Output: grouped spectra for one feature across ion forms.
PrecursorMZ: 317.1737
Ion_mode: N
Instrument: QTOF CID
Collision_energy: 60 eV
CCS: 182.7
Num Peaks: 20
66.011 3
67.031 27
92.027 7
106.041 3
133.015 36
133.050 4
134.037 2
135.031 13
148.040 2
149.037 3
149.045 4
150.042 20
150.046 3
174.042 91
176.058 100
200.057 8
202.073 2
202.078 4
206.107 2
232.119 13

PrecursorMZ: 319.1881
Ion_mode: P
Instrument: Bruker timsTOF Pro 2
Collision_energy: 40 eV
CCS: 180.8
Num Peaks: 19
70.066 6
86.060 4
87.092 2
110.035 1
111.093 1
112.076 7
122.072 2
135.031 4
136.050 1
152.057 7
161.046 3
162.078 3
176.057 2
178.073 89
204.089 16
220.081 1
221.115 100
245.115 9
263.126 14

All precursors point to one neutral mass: 318.1810 from 317.1737 as [M-H]-; 318.1808 from 319.1881 as [M+H]+.
Anyone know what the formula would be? C15H22N6O2. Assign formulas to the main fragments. from the [M-H]- precursor, 176.058 C7H6N5O-, 174.042 C7H4N5O-, 150.042 C5H4N5O-, 135.031 C5H3N4O-, 133.015 C5HN4O-. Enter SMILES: CC(=O)N1CCN(c2nc3c(cnn3C(C)(C)C)c(=O)[nH]2)CC1.
